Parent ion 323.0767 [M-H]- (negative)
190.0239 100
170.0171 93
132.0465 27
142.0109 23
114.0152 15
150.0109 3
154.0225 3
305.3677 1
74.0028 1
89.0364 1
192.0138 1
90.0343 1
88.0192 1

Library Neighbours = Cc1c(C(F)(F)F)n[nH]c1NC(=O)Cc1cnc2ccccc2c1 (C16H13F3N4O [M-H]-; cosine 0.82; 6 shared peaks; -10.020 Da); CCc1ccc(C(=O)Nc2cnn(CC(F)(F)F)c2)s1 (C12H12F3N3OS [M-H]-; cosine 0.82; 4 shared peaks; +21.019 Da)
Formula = C14H11F3N4O2
Fragments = 190.0239 C6H3F3N3O-, 170.0171 C6H2F2N3O-, 114.0152 C5H2F2N-
Groups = amide; pyridine; furan; pyrazole; trifluoromethyl
Smiles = Cc1ccc2oc(C(=O)Nc3[nH]nc(C(F)(F)F)c3C)cc2n1
Instrument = Bruker timsTOF Pro 2
Collision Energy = 60 eV
Ccs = 171.3
